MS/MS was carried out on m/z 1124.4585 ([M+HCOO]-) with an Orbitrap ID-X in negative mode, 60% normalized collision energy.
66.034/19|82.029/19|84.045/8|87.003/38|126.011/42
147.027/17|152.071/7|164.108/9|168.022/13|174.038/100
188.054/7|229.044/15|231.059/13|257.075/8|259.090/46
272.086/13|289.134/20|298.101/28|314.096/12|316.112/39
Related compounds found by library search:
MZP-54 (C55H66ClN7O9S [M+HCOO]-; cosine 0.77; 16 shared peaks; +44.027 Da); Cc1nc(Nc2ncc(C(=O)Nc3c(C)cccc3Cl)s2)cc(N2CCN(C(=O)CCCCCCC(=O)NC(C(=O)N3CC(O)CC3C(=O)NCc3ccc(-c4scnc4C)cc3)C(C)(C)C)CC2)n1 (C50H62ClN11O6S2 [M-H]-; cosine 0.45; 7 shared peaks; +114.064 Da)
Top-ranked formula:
C57H70ClN7O10S
Proposed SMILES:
C(=O)(NCCOCCOCCOCCOCC(=O)NC(C(=O)N1CC(O)CC1C(=O)NCc1ccc(-c2scnc2C)cc1)C(C)(C)C)c1ccc(-c2ccc3c(c2)C(Nc2ccc(Cl)cc2)CC(C)N3C(C)=O)cc1
Any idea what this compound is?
MZP-55
